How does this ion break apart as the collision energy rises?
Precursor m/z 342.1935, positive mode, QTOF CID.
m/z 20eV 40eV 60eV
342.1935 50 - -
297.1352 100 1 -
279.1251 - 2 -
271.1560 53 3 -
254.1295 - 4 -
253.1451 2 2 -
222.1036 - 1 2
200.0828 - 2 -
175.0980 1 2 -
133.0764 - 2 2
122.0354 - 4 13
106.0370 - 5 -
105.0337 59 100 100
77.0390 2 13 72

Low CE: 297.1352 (C16H17N4O2+) most intense. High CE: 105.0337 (C7H5O+) most intense.
Q: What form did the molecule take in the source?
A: [M+H]+
Q: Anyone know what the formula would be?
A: C18H23N5O2
Q: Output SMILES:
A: CCNC(=O)N1CCCC(c2n[nH]cc2NC(=O)c2ccccc2)C1
